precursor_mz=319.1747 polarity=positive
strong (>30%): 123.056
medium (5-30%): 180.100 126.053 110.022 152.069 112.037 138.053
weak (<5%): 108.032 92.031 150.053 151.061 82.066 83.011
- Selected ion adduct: [M+H]+
- Formulas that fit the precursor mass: C14H21F3N4O (+2.1 ppm), C12H26F3N2O2P (-3.1 ppm), C13H25F3O5 (+6.3 ppm), C9H24F2N6O2S (+7.8 ppm), C13H23FN4O4 (-9.1 ppm); 27 CHNOPSFCl formulas within 10 ppm
- Elemental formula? C14H21F3N4O
- What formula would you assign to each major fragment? 180.100 C8H13F3N+; 152.069 C6H9F3N+; 126.053 C4H7F3N+; 123.056 C6H7N2O+; 110.022 C3H3F3N+
- What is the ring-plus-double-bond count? 5
- What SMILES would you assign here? CCc1cc(C(=O)NCC2CCN(CC(F)(F)F)CC2)[nH]n1
- Common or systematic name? 3-ethyl-N-{[1-(2,2,2-trifluoroethyl)piperidin-4-yl]methyl}-1H-pyrazole-5-carboxamide
- Instrument: Bruker timsTOF Pro 2
- Energy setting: 60 eV
- Collision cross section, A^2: 168.9
